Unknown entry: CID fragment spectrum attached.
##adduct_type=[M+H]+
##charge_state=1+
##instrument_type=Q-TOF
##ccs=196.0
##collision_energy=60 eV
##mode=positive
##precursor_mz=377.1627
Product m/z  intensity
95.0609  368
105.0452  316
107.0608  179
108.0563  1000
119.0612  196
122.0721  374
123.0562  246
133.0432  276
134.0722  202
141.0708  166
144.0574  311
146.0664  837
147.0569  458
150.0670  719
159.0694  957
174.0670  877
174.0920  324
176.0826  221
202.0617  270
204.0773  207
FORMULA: C21H20N4O3
SMILES: Cn1cc(-n2cc(C(=O)N3Cc4ccc(O)cc4C4(CC4)C3)ccc2=O)cn1
